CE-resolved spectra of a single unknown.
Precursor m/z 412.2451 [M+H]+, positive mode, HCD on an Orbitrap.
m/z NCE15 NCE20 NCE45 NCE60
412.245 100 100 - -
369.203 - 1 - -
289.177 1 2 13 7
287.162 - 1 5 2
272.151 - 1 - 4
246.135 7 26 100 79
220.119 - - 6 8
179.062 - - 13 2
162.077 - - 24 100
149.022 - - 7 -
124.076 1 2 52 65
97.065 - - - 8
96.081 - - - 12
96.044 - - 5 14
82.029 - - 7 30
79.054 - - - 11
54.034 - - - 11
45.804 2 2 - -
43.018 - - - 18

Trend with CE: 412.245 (C21H30N7O2+) dominant early, 162.077 (C7H8N5+) dominant late.
FORMULA	C21H29N7O2
SMILES	CC(C)c1ocnc1CN1CCN(c2ncnc3c2ncn3CC2CCCO2)CC1
NAME	9-[(oxolan-2-yl)methyl]-6-(4-{[5-(propan-2-yl)-1,3-oxazol-4-yl]methyl}piperazin-1-yl)-9H-purine
